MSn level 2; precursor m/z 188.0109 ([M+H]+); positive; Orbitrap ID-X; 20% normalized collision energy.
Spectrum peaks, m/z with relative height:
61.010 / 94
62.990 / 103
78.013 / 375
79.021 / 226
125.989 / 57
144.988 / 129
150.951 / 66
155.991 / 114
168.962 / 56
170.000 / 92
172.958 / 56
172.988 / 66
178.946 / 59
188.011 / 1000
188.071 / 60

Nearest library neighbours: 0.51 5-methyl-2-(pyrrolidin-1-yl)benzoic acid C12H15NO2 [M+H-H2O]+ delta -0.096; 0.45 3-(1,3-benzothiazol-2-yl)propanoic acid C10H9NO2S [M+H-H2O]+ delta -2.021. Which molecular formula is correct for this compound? C7H6ClNO3. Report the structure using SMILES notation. COc1nccc(C(=O)O)c1Cl. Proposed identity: 3-Chloro-2-methoxyisonicotinic acid.
